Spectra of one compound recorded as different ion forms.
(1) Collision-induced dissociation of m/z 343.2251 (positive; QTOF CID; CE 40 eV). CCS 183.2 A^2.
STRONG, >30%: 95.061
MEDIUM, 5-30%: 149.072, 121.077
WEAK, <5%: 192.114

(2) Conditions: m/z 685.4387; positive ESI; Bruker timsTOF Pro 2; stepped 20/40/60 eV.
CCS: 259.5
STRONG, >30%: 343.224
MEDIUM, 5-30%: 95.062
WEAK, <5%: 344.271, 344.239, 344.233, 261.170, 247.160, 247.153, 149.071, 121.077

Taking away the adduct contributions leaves 342.2178 from 343.2251 as [M+H]+, 342.2157 from 685.4387 as [2M+H]+.
formula: C18H26N6O
fragments: from the [2M+H]+ precursor, 343.224 C18H27N6O+; 95.062 C5H7N2+
smiles: CN(C)c1ccc(C(=O)N2CCCN(Cc3cnn(C)c3)CC2)nc1
